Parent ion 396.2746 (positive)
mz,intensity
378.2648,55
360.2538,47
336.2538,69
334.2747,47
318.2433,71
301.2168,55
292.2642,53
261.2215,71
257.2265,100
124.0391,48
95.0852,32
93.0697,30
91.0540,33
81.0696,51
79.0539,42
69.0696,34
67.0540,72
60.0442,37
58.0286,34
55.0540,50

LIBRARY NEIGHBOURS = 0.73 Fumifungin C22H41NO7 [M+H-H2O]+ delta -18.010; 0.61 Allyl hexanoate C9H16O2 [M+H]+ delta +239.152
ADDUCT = [M+H-2H2O]+
NEUTRAL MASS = 431.2883
CANDIDATE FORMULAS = C18H37F4N5O2 (+0.3 ppm), C22H41NO7 (+0.3 ppm), C20H41ClF3N3O (-1.3 ppm), C15H38FN7O6 (+3.9 ppm), C18H40F3N5OS (-4.9 ppm); 17 CHNOPSFCl formulas within 5 ppm
FORMULA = C22H41NO7
CLASS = Lipids and lipid-like molecules > Sphingolipids > Ceramides
NAME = Sphingofungin D
SMILES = CCCCCCC(O)CCCCCCC=CC(O)C(O)C(O)C(NC(C)=O)C(=O)O
INSTRUMENT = Orbitrap ID-X
COLLISION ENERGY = stepped or merged NCE 15/20/60
